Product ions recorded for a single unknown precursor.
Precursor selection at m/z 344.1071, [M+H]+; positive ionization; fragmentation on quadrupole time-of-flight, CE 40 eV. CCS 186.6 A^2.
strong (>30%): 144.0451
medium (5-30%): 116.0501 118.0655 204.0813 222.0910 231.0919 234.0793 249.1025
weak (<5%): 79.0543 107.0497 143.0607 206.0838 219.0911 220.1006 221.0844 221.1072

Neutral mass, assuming [M+H]+: 344.1071 - 1.0073 = 343.0998 Da.
Accurate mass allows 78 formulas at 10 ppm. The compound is C17H17N3O3S (+2.2 ppm, 11 rings plus double bonds).
Can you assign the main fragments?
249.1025 C16H13N2O+, loss of CH5NO2S
234.0793 C15H10N2O+, loss of C2H8NO2S
231.0919 C16H11N2+, loss of CH7NO3S
144.0451 C9H6NO+, loss of C8H12N2O2S
118.0655 C8H8N+, loss of C9H10N2O3S
116.0501 C8H6N+, loss of C9H12N2O3S
Substructures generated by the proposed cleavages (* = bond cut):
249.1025 *c1cc(NC(=O)c2ccc3[nH]ccc3c2)ccc1C
234.0793 *c1ccc(NC(=O)c2ccc3[nH]ccc3c2)cc1*
144.0451 *C(=O)c1ccc2[nH]ccc2c1
118.0655 *c1ccc2[nH]ccc2c1
Answer: C17H17N3O3S, CNS(=O)(=O)c1cc(NC(=O)c2ccc3[nH]ccc3c2)ccc1C
